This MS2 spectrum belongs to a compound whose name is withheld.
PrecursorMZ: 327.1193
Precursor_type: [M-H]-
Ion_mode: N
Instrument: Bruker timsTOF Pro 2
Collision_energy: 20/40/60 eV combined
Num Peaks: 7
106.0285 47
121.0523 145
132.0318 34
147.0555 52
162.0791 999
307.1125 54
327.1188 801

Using [M-H]-, the arithmetic 327.1193 + 1.0073 gives 328.1266 Da for M.
Formula: C13H15F3N6O, +1.9 ppm, RDBE 8 (one of 59 candidates at 10 ppm).
So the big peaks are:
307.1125 C13H13F2N6O-, loss of hydrogen fluoride (FH)
162.0791 C7H8N5-, loss of C6H6F3NO
Fragment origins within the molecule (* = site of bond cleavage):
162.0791 *Nc1nc(C)nc2c1cnn2C
Record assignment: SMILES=FC(F)(F)CN1CC(Nc2nc(C)nc3c2cnn3C)CC1=O; formula=C13H15F3N6O
